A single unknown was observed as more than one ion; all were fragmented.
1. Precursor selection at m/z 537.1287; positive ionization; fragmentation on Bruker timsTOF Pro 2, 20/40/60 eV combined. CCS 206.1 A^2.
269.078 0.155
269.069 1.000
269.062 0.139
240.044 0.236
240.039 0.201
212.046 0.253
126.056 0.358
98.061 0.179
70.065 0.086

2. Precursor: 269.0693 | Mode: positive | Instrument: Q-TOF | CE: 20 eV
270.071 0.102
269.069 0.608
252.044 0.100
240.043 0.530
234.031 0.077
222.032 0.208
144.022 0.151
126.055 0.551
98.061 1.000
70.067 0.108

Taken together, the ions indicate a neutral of 268.0607 from 537.1287 as [2M+H]+, 268.0620 from 269.0693 as [M+H]+.
Q: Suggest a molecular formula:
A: C12H13ClN2O3
Q: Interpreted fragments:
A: from the [2M+H]+ precursor, 269.069 C12H14ClN2O3+; 126.056 C6H8NO2+; 98.061 C5H8NO+; 70.065 C4H8N+
Q: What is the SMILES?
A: O=C1CCC(C(=O)Nc2cc(Cl)ccc2O)CN1
